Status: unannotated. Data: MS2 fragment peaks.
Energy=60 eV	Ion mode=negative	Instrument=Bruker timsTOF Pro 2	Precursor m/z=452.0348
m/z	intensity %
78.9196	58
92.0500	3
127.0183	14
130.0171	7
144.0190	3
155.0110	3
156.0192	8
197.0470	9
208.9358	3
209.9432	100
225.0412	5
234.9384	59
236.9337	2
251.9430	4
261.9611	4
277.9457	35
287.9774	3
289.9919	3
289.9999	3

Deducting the [M-H]- adduct from the precursor gives 452.0348 + 1.0073 = 453.0421 Da.
The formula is C20H16BrN5O3 (-3.5 ppm, RDBE 15).
Here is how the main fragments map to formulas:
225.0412 C11H5N4O2-, loss of C9H10BrNO
197.0470 C10H5N4O-, loss of C10H10BrNO2
127.0183 C9H3O-, loss of C11H12BrN5O2
78.9196 Br-, loss of C20H15N5O3; bromide
The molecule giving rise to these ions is c1(=O)[nH]c2cc(Br)cc(-c3nc(C4CCC(=O)N(c5ccccc5)C4)no3)c2[nH]1 (C20H16BrN5O3).
